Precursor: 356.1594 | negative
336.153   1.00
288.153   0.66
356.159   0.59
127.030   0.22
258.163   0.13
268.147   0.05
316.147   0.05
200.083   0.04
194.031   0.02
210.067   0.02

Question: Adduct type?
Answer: [M-H]-
Question: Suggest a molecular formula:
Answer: C17H22F3N3O2
Question: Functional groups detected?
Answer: amide; benzene ring; imidazole; trifluoromethyl
Question: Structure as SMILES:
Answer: FC(F)(F)Cn1c(=O)[nH]c2ccc(C(=O)N(CC)CC(C)CC)cc21
Question: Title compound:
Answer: N-ethyl-N-(2-methylbutyl)-2-oxo-3-(2,2,2-trifluoroethyl)-2,3-dihydro-1H-1,3-benzodiazole-5-carboxamide
Question: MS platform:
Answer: Bruker timsTOF Pro 2
Question: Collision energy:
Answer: stepped 20/40/60 eV
Question: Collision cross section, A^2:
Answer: 184.7
